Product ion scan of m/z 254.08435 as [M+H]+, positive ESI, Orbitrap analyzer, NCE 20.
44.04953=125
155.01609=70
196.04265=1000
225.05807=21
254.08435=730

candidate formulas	C10H17F2NS2 (+0.1 ppm), C12H15NO3S (-0.8 ppm), C7H16ClN5OS (+2.6 ppm), C6H16N5O2PS (+3.3 ppm); 8 CHNOPSFCl formulas within 5 ppm
formula	C12H15NO3S
precursor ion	C12H16NO3S+
smiles	O=C(O)c1cc2c(s1)C1(CCNCC1)OCC2
